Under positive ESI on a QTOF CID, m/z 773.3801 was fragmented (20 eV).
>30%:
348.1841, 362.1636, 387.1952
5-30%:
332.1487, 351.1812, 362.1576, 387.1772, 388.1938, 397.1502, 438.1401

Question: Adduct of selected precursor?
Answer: [2M+H]+
Question: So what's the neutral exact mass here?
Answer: 386.1855
Question: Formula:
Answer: C22H22N6O
Question: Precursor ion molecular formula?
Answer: C44H45N12O2+
Question: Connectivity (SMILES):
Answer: C1CN(C(=O)c2cccc(-n3ccnn3)c2)CCCN1Cc1ccc(C#N)cc1
Question: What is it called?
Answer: 4-({4-[3-(1H-1,2,3-triazol-1-yl)benzoyl]-1,4-diazepan-1-yl}methyl)benzonitrile
